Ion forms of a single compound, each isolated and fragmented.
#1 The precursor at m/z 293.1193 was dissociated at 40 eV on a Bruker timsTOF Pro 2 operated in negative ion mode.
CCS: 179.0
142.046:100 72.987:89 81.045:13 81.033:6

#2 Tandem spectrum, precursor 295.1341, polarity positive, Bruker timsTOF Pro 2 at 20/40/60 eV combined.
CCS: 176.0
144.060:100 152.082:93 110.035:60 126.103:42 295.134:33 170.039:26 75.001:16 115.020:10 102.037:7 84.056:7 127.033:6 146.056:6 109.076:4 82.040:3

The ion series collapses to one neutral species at 294.1266 from 293.1193 as [M-H]-; 294.1268 from 295.1341 as [M+H]+.
Q: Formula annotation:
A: C12H18N6OS
Q: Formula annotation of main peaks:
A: from the [M-H]- precursor, 142.046 C5H8N3S-; 81.045 C4H5N2-
Q: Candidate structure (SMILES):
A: CCCc1nnc(NC(=O)Nc2cnn(CCC)c2)s1
